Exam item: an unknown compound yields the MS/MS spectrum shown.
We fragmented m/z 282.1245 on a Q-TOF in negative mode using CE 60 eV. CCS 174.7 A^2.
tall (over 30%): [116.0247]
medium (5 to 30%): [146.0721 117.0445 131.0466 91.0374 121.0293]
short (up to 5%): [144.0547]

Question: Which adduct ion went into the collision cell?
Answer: [M-H]-
Question: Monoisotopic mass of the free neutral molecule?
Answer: 283.1321
Question: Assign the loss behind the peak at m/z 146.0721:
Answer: C8H8O2
Question: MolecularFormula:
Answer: C16H17N3O2
Question: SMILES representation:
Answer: COc1ccc(CN(C)c2nc(C)ccc2C#N)cc1O
